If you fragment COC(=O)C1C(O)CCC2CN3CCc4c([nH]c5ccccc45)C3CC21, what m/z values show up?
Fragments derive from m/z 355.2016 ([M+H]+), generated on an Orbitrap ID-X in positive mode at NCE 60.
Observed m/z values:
{"peak_mz": [117.070, 134.096, 143.073, 144.080, 145.064, 162.091, 212.128], "y": [110, 54, 56, 999, 25, 22, 20], "ann": ["C9H9+", "C9H12N+", "C10H9N+", "C10H10N+", "", "C10H12NO+", "C11H18NO3+"]}
